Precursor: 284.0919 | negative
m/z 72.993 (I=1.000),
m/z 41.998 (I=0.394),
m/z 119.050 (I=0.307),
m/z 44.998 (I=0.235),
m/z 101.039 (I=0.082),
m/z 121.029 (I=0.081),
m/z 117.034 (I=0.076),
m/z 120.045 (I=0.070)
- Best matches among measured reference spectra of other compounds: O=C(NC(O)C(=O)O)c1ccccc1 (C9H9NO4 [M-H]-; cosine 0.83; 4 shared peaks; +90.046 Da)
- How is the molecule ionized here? [M-H]-
- Candidate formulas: C11H16ClN5O2 (-0.3 ppm), C6H17Cl2N9 (+2.7 ppm), C16H15NO4 (-3.3 ppm), C7H17FN5O4P (-3.7 ppm), C10H20ClNO6 (+4.4 ppm); 16 CHNOPSFCl formulas within 5 ppm
- what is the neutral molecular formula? C16H15NO4
- Can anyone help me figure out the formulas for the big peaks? 120.045 C7H6NO-; 119.050 C8H7O-; 117.034 C8H5O-; 101.039 C8H5-; 72.993 C2HO3-; 44.998 CHO2-; 41.998 CNO-
- Which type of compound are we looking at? Benzoic acids and derivatives
- Resolved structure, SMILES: O=C(NC(c1ccccc1)C(O)C(=O)O)c1ccccc1
- Which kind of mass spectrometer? Orbitrap ID-X
- Which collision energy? NCE 60
